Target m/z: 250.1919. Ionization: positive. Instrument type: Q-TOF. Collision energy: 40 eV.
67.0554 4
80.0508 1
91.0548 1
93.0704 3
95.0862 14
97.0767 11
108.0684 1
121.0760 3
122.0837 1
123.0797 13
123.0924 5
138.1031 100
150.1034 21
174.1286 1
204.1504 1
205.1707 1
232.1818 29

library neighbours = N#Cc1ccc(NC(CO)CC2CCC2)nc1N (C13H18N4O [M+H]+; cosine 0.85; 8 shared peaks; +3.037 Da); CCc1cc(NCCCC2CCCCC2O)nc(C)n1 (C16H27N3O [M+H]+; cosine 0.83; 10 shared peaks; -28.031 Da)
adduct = [M+H]+
formula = C14H23N3O
fragments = 232.1818 C14H22N3+; 150.1034 C8H12N3+; 138.1031 C7H12N3+; 123.0924 C7H11N2+; 95.0862 C7H11+; 93.0704 C7H9+; 67.0554 C5H7+
smiles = CCc1cc(NCC2(O)CCCCC2)nc(C)n1
